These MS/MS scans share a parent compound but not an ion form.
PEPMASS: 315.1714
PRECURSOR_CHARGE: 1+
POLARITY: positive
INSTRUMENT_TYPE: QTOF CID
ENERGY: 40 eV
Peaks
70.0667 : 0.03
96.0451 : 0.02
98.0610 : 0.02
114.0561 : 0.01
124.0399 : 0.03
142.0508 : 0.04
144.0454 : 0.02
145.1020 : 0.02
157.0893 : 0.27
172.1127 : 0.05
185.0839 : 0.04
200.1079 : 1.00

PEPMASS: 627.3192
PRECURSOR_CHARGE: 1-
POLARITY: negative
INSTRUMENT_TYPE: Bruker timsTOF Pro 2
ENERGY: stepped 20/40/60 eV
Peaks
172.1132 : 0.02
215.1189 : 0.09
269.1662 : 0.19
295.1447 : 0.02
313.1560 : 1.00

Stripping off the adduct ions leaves 314.1641 from 315.1714 as [M+H]+, 314.1632 from 627.3192 as [2M-H]-.
Predicted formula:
C18H22N2O3
Product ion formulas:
from the [M+H]+ precursor, 200.1079 C13H14NO+; 185.0839 C12H11NO+; 172.1127 C12H14N+; 157.0893 C11H11N+; 142.0508 C6H8NO3+
Inferred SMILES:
[nH]1c(C(=O)N2CCC(C(=O)O)C2)cc2ccc(C(C)(C)C)cc12
